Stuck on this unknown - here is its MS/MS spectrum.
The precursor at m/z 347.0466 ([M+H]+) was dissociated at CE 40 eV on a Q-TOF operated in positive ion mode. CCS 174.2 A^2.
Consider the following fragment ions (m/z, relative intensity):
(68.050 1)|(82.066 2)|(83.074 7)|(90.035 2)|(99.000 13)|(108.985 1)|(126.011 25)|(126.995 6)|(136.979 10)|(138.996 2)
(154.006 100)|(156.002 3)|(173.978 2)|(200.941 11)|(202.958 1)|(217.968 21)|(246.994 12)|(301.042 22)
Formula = C13H15ClN2O5S
Smiles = C(=O)(O)C1CCCN(S(=O)(=O)c2cc(Cl)cc(C(N)=O)c2)C1
